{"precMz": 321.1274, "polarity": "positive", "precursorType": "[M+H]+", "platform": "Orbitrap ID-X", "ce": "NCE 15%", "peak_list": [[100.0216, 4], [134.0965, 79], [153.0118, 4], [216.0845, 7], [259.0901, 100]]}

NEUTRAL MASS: 320.1195
PRECURSOR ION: C16H21N2O3S+
FRAGMENTS: 259.0901 C14H15N2OS+; 134.0965 C9H12N+; 100.0216 C4H6NS+
FORMULA: C16H20N2O3S
GROUPS: alcohol, urea, benzene ring, thiophene
SMILES: Cc1ccc(C(CNC(=O)Nc2cccs2)OCCO)cc1
